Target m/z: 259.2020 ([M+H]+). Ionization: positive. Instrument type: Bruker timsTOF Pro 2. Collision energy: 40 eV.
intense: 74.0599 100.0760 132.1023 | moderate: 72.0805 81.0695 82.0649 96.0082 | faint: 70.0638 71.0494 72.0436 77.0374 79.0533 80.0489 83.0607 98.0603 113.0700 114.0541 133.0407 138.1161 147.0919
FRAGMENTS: 132.1023 C6H14NO2+; 100.0760 C5H10NO+; 96.0082 C4H2NO2+; 82.0649 C5H8N+; 74.0599 C3H8NO+
DIAGNOSTIC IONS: 100.0760 = methylene-morpholinium
FORMULA: C13H26N2O3
SMILES: COCC1CN(C(=O)NC(C)C(C)(C)C)CCO1
